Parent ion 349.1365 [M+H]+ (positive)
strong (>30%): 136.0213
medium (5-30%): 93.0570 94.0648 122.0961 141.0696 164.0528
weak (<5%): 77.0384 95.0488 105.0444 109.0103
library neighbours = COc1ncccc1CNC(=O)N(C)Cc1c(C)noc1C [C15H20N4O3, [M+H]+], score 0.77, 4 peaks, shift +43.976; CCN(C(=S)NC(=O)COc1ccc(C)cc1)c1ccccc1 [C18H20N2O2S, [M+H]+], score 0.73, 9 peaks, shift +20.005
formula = C21H20N2OS
smiles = CCN(C(=S)NC(=O)Cc1cccc2ccccc12)c1ccccc1
name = N-ethyl-N'-(1-naphthylacetyl)-N-phenylthiourea
instrument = Orbitrap ID-X
collision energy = 60% (normalized)
